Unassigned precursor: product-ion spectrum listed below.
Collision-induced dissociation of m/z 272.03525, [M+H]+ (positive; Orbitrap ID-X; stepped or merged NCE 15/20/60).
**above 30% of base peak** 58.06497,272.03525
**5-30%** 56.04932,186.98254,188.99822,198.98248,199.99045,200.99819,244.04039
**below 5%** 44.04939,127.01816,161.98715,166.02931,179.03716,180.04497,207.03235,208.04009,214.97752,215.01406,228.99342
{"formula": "C11H11Cl2N3O", "groups": "lactam; secondary amine; aniline nitrogen; benzene ring; piperazine; aryl chloride", "smiles": "O=C1Nc2cc(Cl)c(Cl)cc2N2CCNCC12", "name": "(Rac)-WAY-161503"}
